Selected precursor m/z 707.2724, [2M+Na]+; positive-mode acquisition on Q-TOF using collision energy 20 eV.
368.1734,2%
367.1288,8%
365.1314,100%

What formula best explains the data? C16H23FN2O3S.
